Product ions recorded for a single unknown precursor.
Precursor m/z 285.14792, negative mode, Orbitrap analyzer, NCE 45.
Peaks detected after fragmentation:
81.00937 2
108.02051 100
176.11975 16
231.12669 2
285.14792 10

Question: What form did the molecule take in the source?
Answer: [M-H]-
Question: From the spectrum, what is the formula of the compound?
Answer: C14H18N6O
Question: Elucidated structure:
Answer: CN1CCN(c2cc(C(=O)Nc3cn[nH]c3)ccn2)CC1
